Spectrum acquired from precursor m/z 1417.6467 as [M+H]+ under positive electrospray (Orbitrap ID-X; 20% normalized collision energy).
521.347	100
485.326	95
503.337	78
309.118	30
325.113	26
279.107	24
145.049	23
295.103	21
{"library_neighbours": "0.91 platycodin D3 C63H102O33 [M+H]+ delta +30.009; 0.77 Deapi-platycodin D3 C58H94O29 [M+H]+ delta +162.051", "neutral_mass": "1416.6409", "formula": "C64H104O34", "np_class": "Terpenoids; Triterpenoids; Oleanane triterpenoids", "smiles": "CC1OC(OC2C(OC(=O)C34CCC(C)(C)CC3C3=CCC5C6(C)CC(O)C(OC7OC(COC8OC(COC9OC(CO)C(O)C(O)C9O)C(O)C(O)C8O)C(O)C(O)C7O)C(CO)(CO)C6CCC5(C)C3(C)CC4O)OCC(O)C2O)C(O)C(O)C1OC1OCC(O)C(O)C1O", "name": "Deapi-platycoside E", "main_family": "Campanulaceae"}
